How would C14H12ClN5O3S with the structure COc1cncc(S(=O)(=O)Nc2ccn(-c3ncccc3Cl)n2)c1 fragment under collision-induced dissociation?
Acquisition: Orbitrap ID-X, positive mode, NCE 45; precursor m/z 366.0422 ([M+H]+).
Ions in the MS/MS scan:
109.052 127, 114.010 62, 128.014 101, 130.005 25, 141.042 21, 152.014 29, 153.021 31, 154.017 365, 159.067 208, 167.025 226, 178.017 41, 193.028 161, 194.035 999, 257.046 36, 285.041 41
